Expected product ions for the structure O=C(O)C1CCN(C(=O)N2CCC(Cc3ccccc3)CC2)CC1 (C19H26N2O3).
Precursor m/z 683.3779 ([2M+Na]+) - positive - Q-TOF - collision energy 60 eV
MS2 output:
134.0576	11	C6H9NNaO+
134.0606	3	C8H8NO+
202.1253	7
353.1844	100	C19H26N2NaO3+
